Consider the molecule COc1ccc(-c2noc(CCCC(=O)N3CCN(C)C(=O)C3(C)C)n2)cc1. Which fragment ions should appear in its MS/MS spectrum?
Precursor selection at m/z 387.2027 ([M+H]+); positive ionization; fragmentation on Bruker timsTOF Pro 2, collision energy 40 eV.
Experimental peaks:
126.0918 / 999 "C7H12NO+", 140.0714 / 154 "C7H10NO2+", 149.0719 / 175 "C8H9N2O+", 153.1029 / 202 "C8H13N2O+", 169.0980 / 48 "C8H13N2O2+", 203.0824 / 321 "C11H11N2O2+", 211.1448 / 48 "C11H19N2O2+", 217.0979 / 60 "C12H13N2O2+"
CCS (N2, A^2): 196.5
